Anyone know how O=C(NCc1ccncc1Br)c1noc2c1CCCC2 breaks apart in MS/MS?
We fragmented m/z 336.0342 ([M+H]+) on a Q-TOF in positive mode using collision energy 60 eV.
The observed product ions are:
Mz 170.968 h 100.0 ion C6H6BrN+
Mz 79.042 h 90.0 ion C5H5N+
Mz 157.960 h 62.4 ion C5H5BrN+
Mz 212.966 h 31.7 ion C7H6BrN2O+
Mz 92.050 h 20.1 ion C6H6N+
Mz 184.971 h 18.3 ion C6H6BrN2+
Mz 106.053 h 15.8 ion C6H6N2+
Mz 107.061 h 14.7 ion C6H7N2+
Mz 78.035 h 11.1 ion C5H4N+
Mz 105.045 h 10.8 ion C6H5N2+
Mz 124.076 h 10.4 ion C7H10NO+
Mz 96.081 h 9.8 ion C6H10N+
Mz 77.039 h 8.4 ion C6H5+
Mz 182.957 h 6.0 ion C6H4BrN2+
Mz 134.048 h 4.8 ion C7H6N2O+
Mz 156.952 h 4.4 ion C5H4BrN+
Mz 82.066 h 4.0 ion C5H8N+
Mz 81.057 h 3.8 ion C5H7N+
CCS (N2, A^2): 176.0
